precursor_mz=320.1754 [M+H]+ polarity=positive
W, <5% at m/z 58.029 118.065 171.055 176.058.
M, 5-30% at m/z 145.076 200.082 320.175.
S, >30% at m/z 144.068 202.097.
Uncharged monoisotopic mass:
319.1685
Formula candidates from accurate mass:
C12H22F5N3O (-0.6 ppm), C12H25N5O3S (+1.0 ppm), C20H21N3O (-1.1 ppm), C15H21F4N3 (+3.0 ppm), C8H24F2N7O2P (-5.0 ppm); 11 CHNOPSFCl formulas within 5 ppm
Which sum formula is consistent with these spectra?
C20H21N3O
Precursor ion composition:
C20H22N3O+
Fragment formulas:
202.097 C11H12N3O+; 145.076 C9H9N2+; 144.068 C9H8N2+
Total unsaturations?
12
Best-matching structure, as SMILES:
Cc1ccc(C(C)N(C)C(=O)c2ccc(-n3ccnc3)cc2)cc1
Instrument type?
Orbitrap ID-X
Collision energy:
45% (normalized)
